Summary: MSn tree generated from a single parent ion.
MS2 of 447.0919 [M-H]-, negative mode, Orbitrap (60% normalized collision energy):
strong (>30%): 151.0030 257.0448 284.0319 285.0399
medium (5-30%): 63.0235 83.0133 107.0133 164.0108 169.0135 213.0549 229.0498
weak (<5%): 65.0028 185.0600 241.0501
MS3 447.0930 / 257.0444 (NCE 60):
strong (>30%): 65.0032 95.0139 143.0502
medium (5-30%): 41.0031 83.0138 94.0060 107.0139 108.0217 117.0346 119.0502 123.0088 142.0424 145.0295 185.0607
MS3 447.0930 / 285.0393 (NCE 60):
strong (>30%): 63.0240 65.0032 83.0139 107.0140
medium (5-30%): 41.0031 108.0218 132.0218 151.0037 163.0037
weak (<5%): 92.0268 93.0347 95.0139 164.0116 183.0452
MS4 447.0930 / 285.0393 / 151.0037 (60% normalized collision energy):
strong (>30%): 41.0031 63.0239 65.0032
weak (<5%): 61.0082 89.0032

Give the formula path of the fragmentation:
C21H19O11-, minus C7H10O6 gives C14H9O5-
C21H19O11-, minus C6H10O5 gives C15H9O6-
formula	C21H20O11
smiles	c1(=O)c(O)c(-c2ccc(O)cc2)oc2cc(OC3OC(CO)C(O)C(O)C3O)cc(O)c12
